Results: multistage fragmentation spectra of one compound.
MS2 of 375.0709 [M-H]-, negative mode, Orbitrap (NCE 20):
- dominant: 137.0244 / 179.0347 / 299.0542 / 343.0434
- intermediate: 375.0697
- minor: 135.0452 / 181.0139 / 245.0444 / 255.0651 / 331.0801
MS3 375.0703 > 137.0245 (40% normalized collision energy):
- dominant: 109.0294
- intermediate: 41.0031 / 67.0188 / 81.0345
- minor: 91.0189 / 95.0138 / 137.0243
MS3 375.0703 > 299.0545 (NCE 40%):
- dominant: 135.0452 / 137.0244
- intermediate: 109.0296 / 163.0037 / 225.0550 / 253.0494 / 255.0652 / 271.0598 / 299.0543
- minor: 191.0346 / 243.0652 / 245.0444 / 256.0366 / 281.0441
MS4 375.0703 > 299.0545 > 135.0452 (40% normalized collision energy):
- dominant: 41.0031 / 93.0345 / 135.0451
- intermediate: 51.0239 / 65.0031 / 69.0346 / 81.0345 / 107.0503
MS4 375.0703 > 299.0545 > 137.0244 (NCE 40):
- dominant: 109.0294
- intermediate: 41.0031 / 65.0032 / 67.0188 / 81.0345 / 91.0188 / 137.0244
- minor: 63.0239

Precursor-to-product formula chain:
C18H15O9- -(C11H10O6)-> C7H5O3-
C18H15O9- -(C2H4O3)-> C16H11O6- -(C8H4O4)-> C8H7O2-
C18H15O9- -(C2H4O3)-> C16H11O6- -(C9H6O3)-> C7H5O3-
FORMULA	C18H16O9
CLASS	Phenylpropanoids and polyketides > Depsides and depsidones
SMILES	C(=O)(O)c1c(C)c2c(c(COC)c1O)OC(=O)c1c(C)cc(O)c(O)c1O2
